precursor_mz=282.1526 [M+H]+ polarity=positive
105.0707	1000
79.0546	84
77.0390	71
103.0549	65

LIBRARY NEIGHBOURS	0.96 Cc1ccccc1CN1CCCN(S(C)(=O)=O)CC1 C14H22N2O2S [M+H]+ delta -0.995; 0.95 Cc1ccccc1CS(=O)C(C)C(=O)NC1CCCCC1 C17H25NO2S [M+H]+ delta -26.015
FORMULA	C15H23NO2S
FRAGMENTS	105.0707 C8H9+; 103.0549 C8H7+; 79.0546 C6H7+; 77.0390 C6H5+
GROUPS	amide; benzene ring
SMILES	Cc1cccc(CS(=O)C(C)C(=O)NC(C)(C)C)c1
INSTRUMENT	Bruker timsTOF Pro 2
COLLISION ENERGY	40 eV
CCS	163.8
